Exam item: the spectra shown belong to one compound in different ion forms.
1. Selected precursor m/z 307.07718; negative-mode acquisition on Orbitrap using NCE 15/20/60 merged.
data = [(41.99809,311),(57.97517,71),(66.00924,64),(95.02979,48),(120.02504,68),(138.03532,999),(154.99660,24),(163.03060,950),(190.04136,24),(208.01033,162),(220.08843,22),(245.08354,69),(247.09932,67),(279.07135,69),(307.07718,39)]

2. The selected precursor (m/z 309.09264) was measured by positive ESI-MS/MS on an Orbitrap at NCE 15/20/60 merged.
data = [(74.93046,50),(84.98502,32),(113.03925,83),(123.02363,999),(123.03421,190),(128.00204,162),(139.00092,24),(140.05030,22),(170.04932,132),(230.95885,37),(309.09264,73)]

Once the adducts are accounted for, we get 308.0845 from 307.07718 as [M-H]-, 308.0854 from 309.09264 as [M+H]+.
Question: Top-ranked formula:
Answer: C12H13FN6OS
Question: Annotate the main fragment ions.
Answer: from the [M+H]+ precursor, 170.04932 C5H8N5S+; 128.00204 C2H2N5S+; 123.02363 C7H4FO+; 84.98502 C2HN2S+
Question: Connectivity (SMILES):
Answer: CCCn1nnc(NC(=S)NC(=O)c2ccc(F)cc2)n1
